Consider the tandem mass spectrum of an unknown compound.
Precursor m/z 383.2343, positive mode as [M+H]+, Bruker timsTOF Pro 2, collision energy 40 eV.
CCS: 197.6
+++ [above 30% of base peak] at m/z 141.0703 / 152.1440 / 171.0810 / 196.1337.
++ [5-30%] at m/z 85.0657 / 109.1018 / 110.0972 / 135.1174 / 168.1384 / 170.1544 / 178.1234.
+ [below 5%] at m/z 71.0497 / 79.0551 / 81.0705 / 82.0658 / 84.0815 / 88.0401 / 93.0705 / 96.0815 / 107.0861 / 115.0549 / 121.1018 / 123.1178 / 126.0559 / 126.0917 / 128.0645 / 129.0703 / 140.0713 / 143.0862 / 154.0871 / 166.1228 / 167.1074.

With [M+H]+ as the ion type, we get M = 383.2343 - 1.0073 = 382.2270.
Mass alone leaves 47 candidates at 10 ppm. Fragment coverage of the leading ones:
C23H30N2O3 +3.6 ppm, 96%
C13H28F2N8O3 +4.7 ppm, 82%
C17H31N6O2P +6.3 ppm, 98%
C16H27FN8O2 +7.6 ppm, 98%
Equal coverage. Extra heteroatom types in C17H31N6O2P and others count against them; C23H30N2O3 stands (+3.6 ppm, RDBE 10).
How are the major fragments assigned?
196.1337 C11H18NO2+, loss of C12H13NO
171.0810 C12H11O+, loss of C11H20N2O2
170.1544 C10H20NO+, loss of C13H11NO2
152.1440 C10H18N+, loss of C13H13NO3
141.0703 C11H9+, loss of C12H22N2O3
Portions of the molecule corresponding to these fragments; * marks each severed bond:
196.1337 *C(=O)N1CCC(C2CCCCO2)CC1
171.0810 *Cc1c(OC)ccc2ccccc12
170.1544 *N1CCC(C2CCCCO2)CC1
141.0703 *Cc1c(*)ccc2ccccc12
The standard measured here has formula C23H30N2O3 and structure COc1ccc2ccccc2c1CNC(=O)N1CCC(C2CCCCO2)CC1.
